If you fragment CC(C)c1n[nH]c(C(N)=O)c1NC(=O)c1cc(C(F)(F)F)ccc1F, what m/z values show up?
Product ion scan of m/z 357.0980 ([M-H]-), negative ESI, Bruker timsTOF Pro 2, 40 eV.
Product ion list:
strong (> 30 %): 150.0673 163.0178 143.0114. medium (5–30 %): 193.0730 251.0300 149.0826 294.0852 225.0286 175.0632. weak (≤ 5 %): 277.0716 278.0553 224.0195 251.0798 205.0223 135.0434 122.0719.
CCS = 189.0
